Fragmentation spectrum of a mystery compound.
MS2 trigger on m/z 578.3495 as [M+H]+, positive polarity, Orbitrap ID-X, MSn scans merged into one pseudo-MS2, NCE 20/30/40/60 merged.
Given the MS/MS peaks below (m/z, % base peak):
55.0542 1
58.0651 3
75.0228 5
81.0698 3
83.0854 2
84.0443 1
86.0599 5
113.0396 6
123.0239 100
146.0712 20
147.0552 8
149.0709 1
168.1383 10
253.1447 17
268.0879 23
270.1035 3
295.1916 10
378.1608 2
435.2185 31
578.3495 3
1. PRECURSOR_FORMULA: C33H45FN5O3+
2. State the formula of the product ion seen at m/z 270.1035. C15H13FN3O+
3. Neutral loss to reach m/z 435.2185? C8H17NO
4. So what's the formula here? C33H44FN5O3
5. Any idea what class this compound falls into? Benzene and substituted derivatives / Benzoic acids and derivatives
6. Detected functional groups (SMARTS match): amide; alcohol; tertiary amine; benzene ring; piperidine; imidazole; aryl fluoride
7. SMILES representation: CC(C)(O)C1CCN(Cc2ccc3nc(NC(=O)c4ccc(F)cc4)n(C4CCC(C(=O)NC(C)C)CC4)c3c2)CC1
8. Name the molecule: Belizatinib
